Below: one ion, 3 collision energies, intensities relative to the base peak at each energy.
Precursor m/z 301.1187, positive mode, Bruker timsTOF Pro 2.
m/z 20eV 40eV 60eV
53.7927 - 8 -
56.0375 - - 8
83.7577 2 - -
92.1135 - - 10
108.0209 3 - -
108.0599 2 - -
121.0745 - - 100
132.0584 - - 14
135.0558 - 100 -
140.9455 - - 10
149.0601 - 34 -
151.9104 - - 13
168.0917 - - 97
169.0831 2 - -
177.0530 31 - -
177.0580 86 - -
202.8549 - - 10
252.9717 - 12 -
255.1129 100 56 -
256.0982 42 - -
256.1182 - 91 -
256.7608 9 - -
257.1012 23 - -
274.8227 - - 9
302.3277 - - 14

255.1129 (C15H15N2O2+) rules the low-energy spectrum, and 121.0745 (C7H9N2+) rules the high-energy one.
ADDUCT	[M+H]+
FORMULA	C16H16N2O4
SMILES	Cn1cccc1C(=O)NC(C(=O)O)c1ccc2c(c1)CCO2
